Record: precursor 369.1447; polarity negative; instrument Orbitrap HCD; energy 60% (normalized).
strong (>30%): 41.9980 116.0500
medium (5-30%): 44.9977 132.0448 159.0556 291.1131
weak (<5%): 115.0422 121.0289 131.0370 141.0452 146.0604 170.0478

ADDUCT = [M+HCOO]-
FORMULA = C19H20N2O3
SMILES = COc1cccc(C(CNC(=O)c2cc3ccccc3[nH]2)OC)c1
